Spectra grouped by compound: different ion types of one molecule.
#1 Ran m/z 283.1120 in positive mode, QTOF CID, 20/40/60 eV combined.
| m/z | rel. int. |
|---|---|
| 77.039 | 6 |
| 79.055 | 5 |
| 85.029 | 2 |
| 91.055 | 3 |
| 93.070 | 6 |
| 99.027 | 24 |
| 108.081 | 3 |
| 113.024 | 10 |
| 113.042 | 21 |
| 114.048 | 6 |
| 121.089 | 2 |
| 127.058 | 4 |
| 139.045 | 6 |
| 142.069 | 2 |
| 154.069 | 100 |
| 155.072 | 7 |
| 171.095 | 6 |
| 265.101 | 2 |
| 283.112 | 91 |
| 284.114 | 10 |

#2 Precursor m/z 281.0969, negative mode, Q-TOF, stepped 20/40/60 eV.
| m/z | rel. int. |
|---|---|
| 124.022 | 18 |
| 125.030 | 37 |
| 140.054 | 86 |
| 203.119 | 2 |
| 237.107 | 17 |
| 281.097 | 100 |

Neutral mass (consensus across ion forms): 282.1047 from 283.1120 as [M+H]+; 282.1042 from 281.0969 as [M-H]-
FORMULA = C13H18N2O3S
FRAGMENTS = from the [M+H]+ precursor, 171.095 C8H15N2S+; 154.069 C8H12NS+; 139.045 C7H9NS+; 113.024 C5H5O3+
SMILES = CC(C)(C)c1csc(CNC(=O)C2CC2C(=O)O)n1
NAME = 2-{[(4-tert-butyl-1,3-thiazol-2-yl)methyl]carbamoyl}cyclopropane-1-carboxylic acid
